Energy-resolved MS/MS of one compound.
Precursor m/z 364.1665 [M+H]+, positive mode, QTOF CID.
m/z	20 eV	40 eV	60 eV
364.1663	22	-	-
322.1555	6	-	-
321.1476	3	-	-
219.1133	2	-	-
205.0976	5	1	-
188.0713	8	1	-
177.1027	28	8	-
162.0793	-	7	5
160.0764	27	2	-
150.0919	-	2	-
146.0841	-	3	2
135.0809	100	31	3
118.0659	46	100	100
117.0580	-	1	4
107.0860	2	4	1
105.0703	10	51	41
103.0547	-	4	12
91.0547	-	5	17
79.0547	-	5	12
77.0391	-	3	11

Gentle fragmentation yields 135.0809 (C9H11O+) as the main ion, while stronger fragmentation makes 118.0659 (C8H8N+) the main ion.
Question: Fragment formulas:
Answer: 177.1027 C10H13N2O+; 160.0764 C10H10NO+; 135.0809 C9H11O+; 118.0659 C8H8N+; 105.0703 C8H9+; 103.0547 C8H7+; 91.0547 C7H7+; 79.0547 C6H7+
Question: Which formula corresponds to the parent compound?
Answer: C21H21N3O3
Question: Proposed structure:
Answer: O=C(C)N1c2ccccc2CC1c1nc(Cc2cc(C)ccc2OC)no1
